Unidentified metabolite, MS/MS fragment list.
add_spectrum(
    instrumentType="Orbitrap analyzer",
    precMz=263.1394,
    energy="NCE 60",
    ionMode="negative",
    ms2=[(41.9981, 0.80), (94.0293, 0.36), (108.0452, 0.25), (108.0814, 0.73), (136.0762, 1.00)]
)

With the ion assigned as [M-H]-, the free molecule has mass 263.1394 + 1.0073 = 264.1467.
Filtering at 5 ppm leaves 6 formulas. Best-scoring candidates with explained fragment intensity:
C9H21ClN6O +0.5 ppm, 49%
C8H21N6O2P +1.2 ppm, 100%
C12H22F2N2S -1.9 ppm, 23%
C14H20N2O3 -2.7 ppm, 100%
C7H17FN8O2 +3.1 ppm, 100%
Parsimony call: C14H20N2O3 (-2.7 ppm, RDBE 6) beats C8H21N6O2P, which covers the fragments equally but needs more heteroatom kinds.
Working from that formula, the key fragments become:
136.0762 C8H10NO-, loss of C6H9NO2
108.0814 C7H10N-, loss of C7H9NO3
108.0452 C6H6NO-, loss of C8H13NO2
94.0293 C5H4NO-, loss of C9H15NO2
41.9981 CNO-, loss of C13H19NO2; cyanate
Conclusion: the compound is CC(C)c1cc(C(=O)NC2(C)CCOC2)cc(=O)[nH]1, formula C14H20N2O3.
Closely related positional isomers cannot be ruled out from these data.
